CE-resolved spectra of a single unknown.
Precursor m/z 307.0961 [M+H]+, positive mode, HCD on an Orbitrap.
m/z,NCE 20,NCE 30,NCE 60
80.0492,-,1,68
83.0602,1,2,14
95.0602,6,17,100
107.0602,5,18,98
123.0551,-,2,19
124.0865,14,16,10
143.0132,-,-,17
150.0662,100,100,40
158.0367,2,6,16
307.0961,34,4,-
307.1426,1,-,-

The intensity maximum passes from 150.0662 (C7H8N3O+) at low energy to 95.0602 (C5H7N2+) at high energy.
- Determine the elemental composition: C14H15ClN4O2
- Deduced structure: COc1ccc(Cl)cc1NC(=O)N1CCc2nc[nH]c2C1
- Record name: N-(5-CHLORO-2-METHOXYPHENYL)-1H,4H,5H,6H,7H-IMIDAZO[4,5-C]PYRIDINE-5-CARBOXAMIDE
